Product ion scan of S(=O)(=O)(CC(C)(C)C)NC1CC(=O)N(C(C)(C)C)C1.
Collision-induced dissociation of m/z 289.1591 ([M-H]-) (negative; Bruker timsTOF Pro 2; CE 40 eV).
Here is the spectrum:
strong (over 30%): 142.992 [C4H3N2O2S-]; 150.058 [C5H12NO2S-]; 200.064 [C8H12N2O2S-]
medium (5 to 30%): 78.972 [HNO2S-]; 150.053; 151.057
